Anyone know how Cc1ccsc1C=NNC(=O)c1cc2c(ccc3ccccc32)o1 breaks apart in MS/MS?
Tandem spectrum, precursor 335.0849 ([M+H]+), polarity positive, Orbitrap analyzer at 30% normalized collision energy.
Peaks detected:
abundant, above 30% of base peak: 124.0213 / 169.0645 / 80.0493 / 195.0438 / 167.0272
less abundant, 5-30%: 335.0841 / 237.0655 / 212.0704 / 182.0599 / 97.0104 / 211.0626 / 210.0548
low abundance, below 5%: 126.0369 / 141.0696 / 194.0597
